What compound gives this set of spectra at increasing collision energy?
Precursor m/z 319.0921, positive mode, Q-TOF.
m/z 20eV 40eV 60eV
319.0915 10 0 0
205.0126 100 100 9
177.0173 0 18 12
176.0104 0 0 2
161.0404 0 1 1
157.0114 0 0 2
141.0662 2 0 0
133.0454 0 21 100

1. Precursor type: [M+H]+
2. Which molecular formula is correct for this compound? C16H15FN2O2S
3. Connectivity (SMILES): NC(=O)C1CCN(C(=O)c2sccc2-c2ccc(F)cc2)C1
